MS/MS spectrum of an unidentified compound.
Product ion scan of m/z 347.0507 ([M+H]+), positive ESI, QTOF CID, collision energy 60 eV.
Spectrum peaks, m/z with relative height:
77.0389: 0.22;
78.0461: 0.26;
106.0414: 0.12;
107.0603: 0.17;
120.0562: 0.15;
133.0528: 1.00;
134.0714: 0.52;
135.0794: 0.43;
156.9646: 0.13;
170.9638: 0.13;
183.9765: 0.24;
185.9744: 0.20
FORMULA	C15H15BrN4O
SMILES	NC(=O)C(c1ccc(Br)cc1)N1CCc2cncnc2C1
